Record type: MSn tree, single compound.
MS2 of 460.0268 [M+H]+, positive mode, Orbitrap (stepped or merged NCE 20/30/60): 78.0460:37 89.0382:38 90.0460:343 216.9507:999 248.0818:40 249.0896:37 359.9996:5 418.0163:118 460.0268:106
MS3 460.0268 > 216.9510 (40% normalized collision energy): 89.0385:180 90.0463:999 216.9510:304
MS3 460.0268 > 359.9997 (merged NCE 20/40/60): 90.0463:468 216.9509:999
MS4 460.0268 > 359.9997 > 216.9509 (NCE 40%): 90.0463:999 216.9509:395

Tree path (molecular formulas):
C18H15IN5O2+ -(C11H9N5O2)-> C7H6I+
Question: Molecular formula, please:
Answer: C18H14IN5O2
Question: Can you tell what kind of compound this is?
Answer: Organoheterocyclic compounds > Benzimidazoles
Question: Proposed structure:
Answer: CC(=O)Nc1nonc1-c1nc2ccccc2n1Cc1cccc(I)c1
Question: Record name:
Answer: N-{4-[1-(3-iodobenzyl)-1H-benzimidazol-2-yl]-1,2,5-oxadiazol-3-yl}acetamide
